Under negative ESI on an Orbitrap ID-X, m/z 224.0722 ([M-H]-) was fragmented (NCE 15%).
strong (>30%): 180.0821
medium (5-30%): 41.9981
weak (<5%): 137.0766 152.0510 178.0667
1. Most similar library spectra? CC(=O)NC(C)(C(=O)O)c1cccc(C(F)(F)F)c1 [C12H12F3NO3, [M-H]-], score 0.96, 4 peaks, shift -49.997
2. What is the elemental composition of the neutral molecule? C11H12FNO3
3. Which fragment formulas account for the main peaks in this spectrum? 180.0821 C10H11FNO-, 178.0667 C10H9FNO-, 41.9981 CNO-
4. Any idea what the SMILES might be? CC(=O)NC(C(=O)O)c1ccc(F)c(C)c1
